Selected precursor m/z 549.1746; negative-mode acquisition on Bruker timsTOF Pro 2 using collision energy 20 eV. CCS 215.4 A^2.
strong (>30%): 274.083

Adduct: [2M-H]-
Formula: C13H13N3O4
Fragments: 274.083 C13H12N3O4-
